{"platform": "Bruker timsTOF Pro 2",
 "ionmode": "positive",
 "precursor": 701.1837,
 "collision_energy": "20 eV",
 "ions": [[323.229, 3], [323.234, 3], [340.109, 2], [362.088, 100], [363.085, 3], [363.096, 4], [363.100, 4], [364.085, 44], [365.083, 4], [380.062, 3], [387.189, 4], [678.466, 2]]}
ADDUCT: [2M+Na]+
FORMULA: C15H18ClN3O4
